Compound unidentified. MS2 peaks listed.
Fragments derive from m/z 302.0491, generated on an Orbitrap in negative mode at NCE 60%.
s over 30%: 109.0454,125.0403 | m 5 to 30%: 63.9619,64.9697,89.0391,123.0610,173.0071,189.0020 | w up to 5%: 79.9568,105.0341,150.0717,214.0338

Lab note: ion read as [M-H]-, so M = 302.0491 + 1.0073 = 303.0564 Da.
My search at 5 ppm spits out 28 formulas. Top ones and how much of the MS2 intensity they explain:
C7H15ClFN5O3S -1.5 ppm, 90%
C10H16F3NO2S2 -3.6 ppm, 93%
C10H13F4NO3S +3.8 ppm, 100%
C12H14FNO5S -4.3 ppm, 100%
C8H10FN7O3S +4.6 ppm, 99%
Fragments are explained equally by C12H14FNO5S and C10H13F4NO3S; identified formula C12H14FNO5S (-4.3 ppm, RDBE 6).
How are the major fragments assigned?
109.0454 C7H6F-, loss of C5H7NO5S
89.0391 C7H5-, loss of C5H8FNO5S
64.9697 HO2S-, loss of C12H12FNO3
63.9619 O2S-, loss of C12H13FNO3
Match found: C12H14FNO5S / Cc1cc(F)cc(S(=O)(=O)N2CCOCC2C(=O)O)c1
